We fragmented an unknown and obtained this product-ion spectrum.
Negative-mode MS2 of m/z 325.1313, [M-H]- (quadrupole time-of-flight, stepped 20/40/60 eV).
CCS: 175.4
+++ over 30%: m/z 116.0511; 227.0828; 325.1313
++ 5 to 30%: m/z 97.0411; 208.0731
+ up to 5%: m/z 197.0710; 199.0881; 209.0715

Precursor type [M-H]-; M(neutral) = 325.1313 + 1.0073 = 326.1386 Da.
Against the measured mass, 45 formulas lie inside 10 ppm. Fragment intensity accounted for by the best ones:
C10H18N10OS 0.0 ppm, 100%
C17H18N4O3 +2.1 ppm, 100%
C12H19ClN8O +4.7 ppm, 97%
C11H19N8O2P +5.3 ppm, 100%
C10H15FN10O2 +6.8 ppm, 100%
Equal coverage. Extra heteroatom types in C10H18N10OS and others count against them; C17H18N4O3 stands (+2.1 ppm, RDBE 11).
Peak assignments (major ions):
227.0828 C13H11N2O2-, loss of C4H6N2O
208.0731 C9H10N3O3-, loss of C8H7N
116.0511 C8H6N-, loss of C9H11N3O3
97.0411 C4H5N2O-, loss of C13H12N2O2
These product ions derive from Cc1cc(C#N)ccc1C(=O)NC1COCC1Oc1cnn(C)c1, molecular formula C17H18N4O3.
